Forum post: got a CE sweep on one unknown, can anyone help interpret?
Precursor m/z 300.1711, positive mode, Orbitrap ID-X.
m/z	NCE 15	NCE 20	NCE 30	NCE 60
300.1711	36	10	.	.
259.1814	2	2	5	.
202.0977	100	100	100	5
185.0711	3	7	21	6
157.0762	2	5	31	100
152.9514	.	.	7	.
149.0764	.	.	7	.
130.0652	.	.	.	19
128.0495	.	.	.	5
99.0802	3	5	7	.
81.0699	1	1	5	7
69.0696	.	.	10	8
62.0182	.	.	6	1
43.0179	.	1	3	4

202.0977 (C11H12N3O+) is most intense at low collision energy but is overtaken by 157.0762 (C10H9N2+) at high collision energy.
- Adduct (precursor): [M+H]+
- Dominant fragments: 202.0977 C11H12N3O+; 185.0711 C11H9N2O+; 157.0762 C10H9N2+; 69.0696 C5H9+
- What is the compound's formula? C17H21N3O2
- Proposed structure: CC1(NC(=O)Cc2cnn(-c3ccccc3)c2)CCOCC1
